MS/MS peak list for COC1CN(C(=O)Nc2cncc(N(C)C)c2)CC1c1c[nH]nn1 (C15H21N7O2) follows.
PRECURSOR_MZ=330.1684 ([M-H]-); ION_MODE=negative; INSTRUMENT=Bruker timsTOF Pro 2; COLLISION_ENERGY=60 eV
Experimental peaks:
Strong: 108.0559 [C5H6N3-], 167.0956 [C7H11N4O-]
Medium: 91.0293 [C5H3N2-], 107.0495, 133.0485, 135.0675 [C6H7N4-]
